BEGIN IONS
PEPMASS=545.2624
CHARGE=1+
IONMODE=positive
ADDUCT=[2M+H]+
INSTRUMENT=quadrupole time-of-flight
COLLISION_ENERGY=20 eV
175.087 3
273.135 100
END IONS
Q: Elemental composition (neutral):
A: C14H16N4O2
Q: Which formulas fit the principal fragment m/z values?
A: 273.135 C14H17N4O2+
Q: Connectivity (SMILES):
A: CCc1nc(CNc2cccc3c2CCNC3=O)no1
